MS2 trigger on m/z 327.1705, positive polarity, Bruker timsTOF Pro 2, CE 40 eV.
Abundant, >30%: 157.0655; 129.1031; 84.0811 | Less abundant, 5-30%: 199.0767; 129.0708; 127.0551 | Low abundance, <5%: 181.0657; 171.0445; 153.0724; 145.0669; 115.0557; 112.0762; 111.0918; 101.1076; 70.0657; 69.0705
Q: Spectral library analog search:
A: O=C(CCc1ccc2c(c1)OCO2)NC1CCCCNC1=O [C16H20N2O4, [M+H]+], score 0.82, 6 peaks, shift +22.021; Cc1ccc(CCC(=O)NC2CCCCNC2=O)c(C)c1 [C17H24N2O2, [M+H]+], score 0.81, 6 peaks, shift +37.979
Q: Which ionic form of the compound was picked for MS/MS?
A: [M+H]+
Q: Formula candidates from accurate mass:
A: C19H22N2O3 (+0.6 ppm), C14H31ClN2S2 (+4.6 ppm), C16H26N2O3S (-9.8 ppm); 41 CHNOPSFCl formulas within 10 ppm
Q: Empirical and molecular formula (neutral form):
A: C19H22N2O3
Q: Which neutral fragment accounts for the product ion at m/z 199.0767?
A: C6H12N2O
Q: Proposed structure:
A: O=C(CCOc1ccc2ccccc2c1)NC1CCCCNC1=O
